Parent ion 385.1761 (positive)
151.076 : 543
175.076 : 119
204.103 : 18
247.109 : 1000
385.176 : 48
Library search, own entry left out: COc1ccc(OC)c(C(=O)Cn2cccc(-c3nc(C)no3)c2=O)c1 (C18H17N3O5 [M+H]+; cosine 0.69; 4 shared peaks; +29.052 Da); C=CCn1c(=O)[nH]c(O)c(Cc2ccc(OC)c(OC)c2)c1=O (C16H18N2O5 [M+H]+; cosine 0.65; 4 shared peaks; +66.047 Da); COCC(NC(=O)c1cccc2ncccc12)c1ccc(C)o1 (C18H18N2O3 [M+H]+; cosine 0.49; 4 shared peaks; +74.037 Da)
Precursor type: [M+H]+
Possible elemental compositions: C12H26FN6O5P (+0.5 ppm), C21H24N2O5 (+0.8 ppm), C18H34Cl2O2S (+8.2 ppm), C17H26FN4O3P (-10.0 ppm); 96 CHNOPSFCl formulas within 10 ppm
Write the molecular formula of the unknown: C21H24N2O5
What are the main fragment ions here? 247.109 C13H15N2O3+, 175.076 C11H11O2+, 151.076 C9H11O2+
Structural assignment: COc1ccc(CN2C(=O)NC3CC2(C)Oc2c(OC)cccc23)c(OC)c1
Instrument: Bruker timsTOF Pro 2
CE: 20 eV
Collision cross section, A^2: 186.1
